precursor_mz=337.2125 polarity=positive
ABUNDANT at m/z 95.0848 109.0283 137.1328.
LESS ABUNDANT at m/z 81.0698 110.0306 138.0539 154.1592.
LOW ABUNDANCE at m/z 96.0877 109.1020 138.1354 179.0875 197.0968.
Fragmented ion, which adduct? [M+H]+. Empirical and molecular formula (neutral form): C18H28N2O4. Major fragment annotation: 154.1592 C10H20N+; 138.0539 C7H8NO2+; 137.1328 C10H17+; 109.1020 C8H13+; 109.0283 C6H5O2+; 95.0848 C7H11+; 81.0698 C6H9+. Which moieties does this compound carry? amide, alcohol, furan. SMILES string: Cc1occc1C(=O)NCC(=O)NC1(CO)CC(C)CC(C)(C)C1. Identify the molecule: N-[1-(hydroxymethyl)-3,3,5-trimethylcyclohexyl]-2-[(2-methylfuran-3-yl)formamido]acetamide. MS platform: Bruker timsTOF Pro 2. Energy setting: 40 eV. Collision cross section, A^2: 178.5.
